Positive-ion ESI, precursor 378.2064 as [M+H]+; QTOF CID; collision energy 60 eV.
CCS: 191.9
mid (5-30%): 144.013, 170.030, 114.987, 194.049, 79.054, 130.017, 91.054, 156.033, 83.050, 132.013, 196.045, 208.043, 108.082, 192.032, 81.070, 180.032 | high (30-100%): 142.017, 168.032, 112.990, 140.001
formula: C19H28ClN5O
fragments: 194.049 C9H9ClN3+; 168.032 C7H7ClN3+; 142.017 C5H5ClN3+; 140.001 C5H3ClN3+; 112.990 C4H2ClN2+
smiles: CN(C)CC1(C(=O)NC2(C3CCN(c4ncc(Cl)cn4)CC3)CC2)CC1
